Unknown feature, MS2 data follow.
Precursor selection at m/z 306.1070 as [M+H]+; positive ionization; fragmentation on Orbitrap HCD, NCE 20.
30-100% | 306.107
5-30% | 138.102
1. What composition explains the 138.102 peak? C7H12N3+
2. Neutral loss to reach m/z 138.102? C8H5FOS
3. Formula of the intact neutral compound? C15H16FN3OS
4. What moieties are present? amide, thioether, benzene ring, pyrazole, aryl fluoride
5. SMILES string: Cn1nc2c(c1NC(=O)CSc1ccc(F)cc1)CCC2
